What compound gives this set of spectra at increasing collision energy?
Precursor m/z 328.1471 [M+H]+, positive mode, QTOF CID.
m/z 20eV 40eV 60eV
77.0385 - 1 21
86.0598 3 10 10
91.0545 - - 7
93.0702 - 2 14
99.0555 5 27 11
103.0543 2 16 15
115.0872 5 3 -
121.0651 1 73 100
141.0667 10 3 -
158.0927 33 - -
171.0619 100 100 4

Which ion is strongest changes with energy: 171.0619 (C9H9F2O+) at the low end, 121.0651 (C8H9O+) at the high end.
FRAGMENTS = 171.0619 C9H9F2O+; 158.0927 C6H12N3O2+; 121.0651 C8H9O+; 103.0543 C8H7+; 99.0555 C4H7N2O+; 93.0702 C7H9+; 86.0598 C4H8NO+; 77.0385 C6H5+
FORMULA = C15H19F2N3O3
SMILES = CC(NC(=O)N1CCNC(=O)CC1)c1ccc(OC(F)F)cc1
